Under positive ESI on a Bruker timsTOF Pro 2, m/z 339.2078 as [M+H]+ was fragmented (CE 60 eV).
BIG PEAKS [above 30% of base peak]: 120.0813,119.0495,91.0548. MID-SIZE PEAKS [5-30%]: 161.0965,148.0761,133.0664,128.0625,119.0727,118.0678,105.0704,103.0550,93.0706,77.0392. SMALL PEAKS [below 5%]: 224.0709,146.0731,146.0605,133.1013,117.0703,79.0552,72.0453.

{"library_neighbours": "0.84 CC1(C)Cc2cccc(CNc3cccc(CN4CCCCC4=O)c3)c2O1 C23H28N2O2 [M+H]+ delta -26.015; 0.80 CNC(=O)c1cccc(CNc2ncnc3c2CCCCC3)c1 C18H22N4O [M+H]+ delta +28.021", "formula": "C21H26N2O2", "diagnostic_ions": "91.0548 = benzyl/tropylium; 77.0392 = phenyl", "smiles": "Cc1ccc(NCc2cccc3c2OC(C)(C)C3)cc1C(=O)N(C)C"}
